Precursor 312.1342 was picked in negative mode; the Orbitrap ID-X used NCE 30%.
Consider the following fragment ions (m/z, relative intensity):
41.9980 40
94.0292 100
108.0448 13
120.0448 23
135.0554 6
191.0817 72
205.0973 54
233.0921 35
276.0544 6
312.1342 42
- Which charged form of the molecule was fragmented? [M-H]-
- Top-ranked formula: C17H19N3O3
- Give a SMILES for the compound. c1ccnc(C(O)CNC(=O)c2ccnc(OCC3CC3)c2)c1
